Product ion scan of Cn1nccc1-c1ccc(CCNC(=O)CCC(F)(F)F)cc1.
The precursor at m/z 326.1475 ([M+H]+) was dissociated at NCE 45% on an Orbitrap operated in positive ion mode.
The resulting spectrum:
(125.0708 4) (144.0806 9)(C10H10N+) (146.0715 4) (157.0759 4)(C10H9N2+) (158.0964 5)(C11H12N+) (171.0920 3)(C11H11N2+) (172.0994 20)(C11H12N2+) (181.0770 7) (185.1073 100)(C12H13N2+) (202.1335 5)(C12H16N3+) (215.0928 9) (326.1475 31)(C16H19F3N3O+)
